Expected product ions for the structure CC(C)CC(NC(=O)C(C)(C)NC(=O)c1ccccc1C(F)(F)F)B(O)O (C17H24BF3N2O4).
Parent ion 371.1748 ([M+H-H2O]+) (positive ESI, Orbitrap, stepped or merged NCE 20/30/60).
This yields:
145.0259 7 C7H4F3+
173.0209 100 C8H4F3O+
174.0245 2
182.1349 2
230.0789 40 C11H11F3NO+
371.1747 24 C17H23BF3N2O3+
